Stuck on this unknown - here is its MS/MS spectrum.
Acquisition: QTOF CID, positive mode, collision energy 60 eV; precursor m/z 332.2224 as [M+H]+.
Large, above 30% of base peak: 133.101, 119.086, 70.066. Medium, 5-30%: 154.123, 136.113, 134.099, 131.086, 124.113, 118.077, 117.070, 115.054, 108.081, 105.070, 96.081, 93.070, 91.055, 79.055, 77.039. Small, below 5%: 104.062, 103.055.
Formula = C20H29NO3
Smiles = C(CC(=O)N1CCCC1C1COCCC1O)c1cc(C)cc(C)c1
